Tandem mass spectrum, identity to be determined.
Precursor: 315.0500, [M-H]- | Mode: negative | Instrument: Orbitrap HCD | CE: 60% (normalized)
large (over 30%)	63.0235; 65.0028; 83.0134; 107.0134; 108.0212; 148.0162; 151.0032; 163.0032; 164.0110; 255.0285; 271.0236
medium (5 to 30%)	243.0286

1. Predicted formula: C16H12O7
2. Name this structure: Isorhamnetin
3. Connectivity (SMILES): COc1cc(-c2oc3cc(O)cc(O)c3c(=O)c2O)ccc1O
